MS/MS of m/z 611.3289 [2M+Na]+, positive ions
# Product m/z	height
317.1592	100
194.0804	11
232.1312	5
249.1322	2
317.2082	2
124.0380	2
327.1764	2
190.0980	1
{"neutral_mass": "294.1692", "formula": "C14H22N4O3", "smiles": "O=C(COCC1CC1)N1CCCC(O)(Cn2ccnn2)C1", "instrument": "Bruker timsTOF Pro 2", "collision_energy": "60 eV", "ccs": "232.6"}
